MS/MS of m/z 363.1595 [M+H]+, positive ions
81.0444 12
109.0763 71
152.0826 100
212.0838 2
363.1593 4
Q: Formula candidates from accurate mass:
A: C16H19F5N4 (-2.1 ppm), C18H23ClN4O2 (+3.5 ppm), C16H27FN2O2S2 (+6.7 ppm), C12H22N6O7 (-7.7 ppm); 84 CHNOPSFCl formulas within 10 ppm
Q: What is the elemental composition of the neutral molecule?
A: C18H23ClN4O2
Q: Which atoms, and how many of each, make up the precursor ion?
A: C18H24ClN4O2+
Q: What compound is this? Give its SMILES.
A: CCn1ccnc1CNC(=O)N1CCOC(c2cccc(Cl)c2)C1C
Q: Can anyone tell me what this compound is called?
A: rac-(2R,3R)-2-(3-chlorophenyl)-N-[(1-ethyl-1H-imidazol-2-yl)methyl]-3-methylmorpholine-4-carboxamide
Q: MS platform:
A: Bruker timsTOF Pro 2
Q: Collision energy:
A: 20/40/60 eV combined
Q: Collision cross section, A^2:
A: 182.7
